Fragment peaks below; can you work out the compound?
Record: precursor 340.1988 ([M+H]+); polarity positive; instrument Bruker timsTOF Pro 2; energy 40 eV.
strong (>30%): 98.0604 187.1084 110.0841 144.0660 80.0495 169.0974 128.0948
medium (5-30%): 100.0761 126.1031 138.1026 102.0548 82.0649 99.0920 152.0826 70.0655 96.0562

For [M+H]+ the neutral molecule weighs 340.1988 - 1.0073 = 339.1915.
My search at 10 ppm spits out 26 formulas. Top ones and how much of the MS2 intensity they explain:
C15H25N5O4 +2.6 ppm, 100%
C13H27F2N5OS +3.2 ppm, 97%
C10H23F2N9O2 -8.1 ppm, 97%
C11H27FN7O2P -9.6 ppm, 97%
C13H24F3N5O2 +9.8 ppm, 97%
Final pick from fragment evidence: C15H25N5O4, at +2.6 ppm, RDBE 6.
Fragment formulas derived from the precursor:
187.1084 C8H15N2O3+, loss of C7H11N3O
169.0974 C8H13N2O2+, loss of C7H13N3O2
144.0660 C6H10NO3+, loss of C9H16N4O
110.0841 C6H10N2+, loss of C9H16N3O4
100.0761 C5H10NO+, loss of C10H16N4O3
98.0604 C5H8NO+, loss of C10H18N4O3
80.0495 C5H6N+, loss of C10H20N4O4
The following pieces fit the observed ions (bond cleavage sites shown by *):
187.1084 *CN1CC(O)C(N(C)CC(=O)O)C1
100.0761 *CN1CC(*)C(O)C1
98.0604 *CN1CC(*)C(O)C1
Taken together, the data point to CCCn1[nH]ccc1=NC(=O)CN1CC(O)C(N(C)CC(=O)O)C1 (C15H25N5O4).
